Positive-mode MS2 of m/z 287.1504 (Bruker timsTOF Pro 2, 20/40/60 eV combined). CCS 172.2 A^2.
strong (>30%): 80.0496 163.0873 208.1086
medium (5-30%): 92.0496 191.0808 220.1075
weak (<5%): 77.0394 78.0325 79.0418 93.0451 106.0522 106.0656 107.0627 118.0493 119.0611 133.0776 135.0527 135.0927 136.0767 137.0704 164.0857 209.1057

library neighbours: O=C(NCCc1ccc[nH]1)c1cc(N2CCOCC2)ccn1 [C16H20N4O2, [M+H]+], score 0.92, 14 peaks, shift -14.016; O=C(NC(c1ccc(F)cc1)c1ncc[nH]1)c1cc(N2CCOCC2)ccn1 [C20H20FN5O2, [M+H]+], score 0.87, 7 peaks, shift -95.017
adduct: [M+H]+
formula: C15H18N4O2
precursor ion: C15H19N4O2+
groups: amide, pyridine, morpholine
smiles: O=C(NCc1ccc[nH]1)c1cc(N2CCOCC2)ccn1
name: 4-(morpholin-4-yl)-N-[(1H-pyrrol-2-yl)methyl]pyridine-2-carboxamide
